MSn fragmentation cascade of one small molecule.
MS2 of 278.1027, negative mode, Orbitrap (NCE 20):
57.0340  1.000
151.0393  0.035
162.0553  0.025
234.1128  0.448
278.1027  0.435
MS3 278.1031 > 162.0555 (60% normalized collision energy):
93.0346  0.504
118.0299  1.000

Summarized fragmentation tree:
C14H16NO5- -(C5H8O3)-> C9H8NO2-
Precursor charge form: [M-H]-
Composition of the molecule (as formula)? C14H17NO5
Canonical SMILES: COc1ccccc1C(=O)N1CCOCC1CC(=O)O
